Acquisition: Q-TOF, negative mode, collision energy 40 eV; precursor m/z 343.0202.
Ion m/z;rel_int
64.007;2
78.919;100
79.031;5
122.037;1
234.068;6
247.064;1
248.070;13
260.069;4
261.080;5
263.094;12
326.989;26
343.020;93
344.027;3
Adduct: [M-H]-. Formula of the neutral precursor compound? C15H13BrN4O. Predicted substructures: benzene ring; pyrazole; pyrimidine; aryl bromide. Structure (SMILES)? Cc1ccc(C=Cc2nc3c(cnn3C)c(=O)[nH]2)cc1Br.
